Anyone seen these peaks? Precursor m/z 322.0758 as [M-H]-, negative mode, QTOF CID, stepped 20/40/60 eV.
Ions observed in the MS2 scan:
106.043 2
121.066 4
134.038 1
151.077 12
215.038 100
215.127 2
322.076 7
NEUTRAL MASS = 323.0827
FRAGMENTS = 215.038 C9H11O4S-, 151.077 C9H11O2-, 121.066 C8H9O-
FORMULA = C15H17NO5S
RDBE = 8
SMILES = COc1cc(S(=O)(=O)Nc2ccccc2O)c(OC)cc1C
